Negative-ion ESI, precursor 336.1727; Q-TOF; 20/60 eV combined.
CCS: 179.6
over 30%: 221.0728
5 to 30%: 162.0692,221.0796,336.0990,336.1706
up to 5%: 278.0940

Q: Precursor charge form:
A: [M-H]-
Q: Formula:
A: C17H24FN3O3
Q: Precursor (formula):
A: C17H23FN3O3-
Q: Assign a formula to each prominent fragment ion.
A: 221.0728 C11H10FN2O2-
Q: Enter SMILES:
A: CN(CC1CCCO1)C(=O)NCCNC(=O)Cc1ccc(F)cc1
